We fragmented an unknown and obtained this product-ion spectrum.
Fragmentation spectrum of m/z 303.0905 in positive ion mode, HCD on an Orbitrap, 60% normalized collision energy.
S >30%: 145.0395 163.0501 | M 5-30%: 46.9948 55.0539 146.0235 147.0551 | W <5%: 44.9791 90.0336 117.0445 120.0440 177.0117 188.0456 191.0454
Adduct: [M+H]+
Neutral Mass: 302.0837
Precursor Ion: C14H15N4O2S+
Formula: C14H14N4O2S
Rdbe: 10
Groups: thioether; benzene ring; pyrimidine
Smiles: CCCCSc1nc(=O)c2nc3ccccc3c(=O)n2[nH]1
